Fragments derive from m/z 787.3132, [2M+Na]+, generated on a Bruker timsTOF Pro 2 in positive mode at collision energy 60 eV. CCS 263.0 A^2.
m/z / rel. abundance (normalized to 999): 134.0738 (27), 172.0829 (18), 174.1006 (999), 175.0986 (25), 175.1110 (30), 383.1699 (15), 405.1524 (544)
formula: C18H21F3N4O2
fragments: 174.1006 C8H13N3Na+
groups: urea, benzene ring, pyrrolidine, imidazole, trifluoromethyl
smiles: Cn1ccnc1C1CCN(C(=O)NCCc2ccccc2OC(F)(F)F)C1
